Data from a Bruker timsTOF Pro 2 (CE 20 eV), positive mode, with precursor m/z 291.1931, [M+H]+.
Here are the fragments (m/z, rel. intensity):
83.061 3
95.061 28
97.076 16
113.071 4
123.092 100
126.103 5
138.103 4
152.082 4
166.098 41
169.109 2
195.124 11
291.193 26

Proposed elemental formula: C14H22N6O. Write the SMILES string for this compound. Cc1nn(C)cc1C(C)NC(=O)N(C)Cc1cnn(C)c1. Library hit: 1-[1-(1,3-dimethyl-1H-pyrazol-4-yl)ethyl]-3-methyl-3-[(1-methyl-1H-pyrazol-4-yl)methyl]urea.
